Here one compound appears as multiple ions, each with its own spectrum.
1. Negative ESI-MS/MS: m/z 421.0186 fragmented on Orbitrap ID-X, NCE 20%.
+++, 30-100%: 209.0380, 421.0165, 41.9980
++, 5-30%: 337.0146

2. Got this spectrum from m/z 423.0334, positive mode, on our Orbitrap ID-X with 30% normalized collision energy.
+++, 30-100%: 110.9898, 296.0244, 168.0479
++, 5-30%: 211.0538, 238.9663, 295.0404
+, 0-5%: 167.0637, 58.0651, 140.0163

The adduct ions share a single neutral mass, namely 422.0259 from 421.0186 as [M-H]-, 422.0261 from 423.0334 as [M+H]+.
Formula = C19H16Cl2N2O3S
Fragments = from the [M+H]+ precursor, 296.0244 C14H12Cl2NO2+, 238.9663 C11H5Cl2O2+, 211.0538 C9H11N2O2S+, 168.0479 C8H10NOS+, 110.9898 C5H3OS+
Smiles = O=C(NCCCNC(=O)c1cccs1)c1ccc(-c2ccc(Cl)c(Cl)c2)o1
